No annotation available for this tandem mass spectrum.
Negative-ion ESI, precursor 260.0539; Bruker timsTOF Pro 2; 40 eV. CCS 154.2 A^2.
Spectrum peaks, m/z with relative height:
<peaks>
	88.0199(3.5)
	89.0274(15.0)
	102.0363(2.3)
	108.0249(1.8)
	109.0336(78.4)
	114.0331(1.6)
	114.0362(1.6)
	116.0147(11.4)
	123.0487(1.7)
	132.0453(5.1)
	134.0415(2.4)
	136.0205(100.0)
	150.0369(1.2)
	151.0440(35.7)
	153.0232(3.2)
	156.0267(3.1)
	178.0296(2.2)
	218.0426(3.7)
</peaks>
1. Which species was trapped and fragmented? [M-H]-
2. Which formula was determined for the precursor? C11H9F3NO3-
3. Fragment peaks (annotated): 151.0440 C8H6FNO-; 136.0205 C7H3FNO-; 116.0147 C7H2NO-; 109.0336 C6H4FN-; 89.0274 C6H3N-
4. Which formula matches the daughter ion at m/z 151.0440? C8H6FNO-
5. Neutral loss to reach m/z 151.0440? C3H3F2O2
6. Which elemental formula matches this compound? C11H10F3NO3
7. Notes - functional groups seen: ester; amide; benzene ring; aryl fluoride
8. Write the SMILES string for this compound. c1(F)ccc(NC(C)=O)cc1C(=O)OCC(F)F
